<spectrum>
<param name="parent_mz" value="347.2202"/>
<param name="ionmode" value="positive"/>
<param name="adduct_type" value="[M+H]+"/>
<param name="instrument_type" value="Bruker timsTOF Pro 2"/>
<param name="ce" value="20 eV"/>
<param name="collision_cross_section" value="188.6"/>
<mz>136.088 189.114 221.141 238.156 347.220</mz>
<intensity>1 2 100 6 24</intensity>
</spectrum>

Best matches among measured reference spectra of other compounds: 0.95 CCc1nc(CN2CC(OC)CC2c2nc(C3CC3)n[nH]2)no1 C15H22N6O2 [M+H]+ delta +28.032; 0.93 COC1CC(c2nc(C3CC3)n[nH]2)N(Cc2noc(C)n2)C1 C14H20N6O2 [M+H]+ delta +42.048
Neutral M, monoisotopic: 346.2117
Top-ranked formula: C17H26N6O2
Key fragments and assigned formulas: 238.156 C12H20N3O2+; 221.141 C11H17N4O+
What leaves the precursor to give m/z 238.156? C5H7N3
Which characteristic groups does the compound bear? methoxy, tertiary amine, pyrrolidine
Structure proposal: COC1CC(c2nc(C3CC3)n[nH]2)N(Cc2noc(C(C)(C)C)n2)C1
